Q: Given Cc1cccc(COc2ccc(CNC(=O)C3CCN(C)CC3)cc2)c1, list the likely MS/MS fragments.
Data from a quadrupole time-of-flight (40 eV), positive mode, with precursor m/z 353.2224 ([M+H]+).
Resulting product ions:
- 77.0387, 28 [C6H5+]
- 79.0545, 28 [C6H7+]
- 98.0970, 101 [C6H12N+]
- 103.0550, 24 [C8H7+]
- 105.0706, 999 [C8H9+]
- 108.0814, 52 [C7H10N+]
- 126.0921, 504 [C7H12NO+]
- 187.0877, 21
Collision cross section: 196.7
